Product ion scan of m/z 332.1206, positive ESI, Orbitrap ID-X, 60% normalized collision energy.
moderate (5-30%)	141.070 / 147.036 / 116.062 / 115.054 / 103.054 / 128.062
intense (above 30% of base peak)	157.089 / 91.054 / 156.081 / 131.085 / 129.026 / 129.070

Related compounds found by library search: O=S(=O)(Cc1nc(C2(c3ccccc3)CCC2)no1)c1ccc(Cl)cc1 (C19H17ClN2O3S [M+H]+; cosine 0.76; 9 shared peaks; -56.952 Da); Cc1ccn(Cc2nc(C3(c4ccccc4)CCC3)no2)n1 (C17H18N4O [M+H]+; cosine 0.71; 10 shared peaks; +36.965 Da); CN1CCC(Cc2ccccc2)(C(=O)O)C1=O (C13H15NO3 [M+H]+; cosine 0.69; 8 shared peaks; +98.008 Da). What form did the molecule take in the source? [M+H]+. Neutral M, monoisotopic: 331.1132. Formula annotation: C17H15F2N3O2. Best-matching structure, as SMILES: c12ccccc1C1(CCN(C(=O)c3cc(C(F)F)ncn3)C1)OC2.
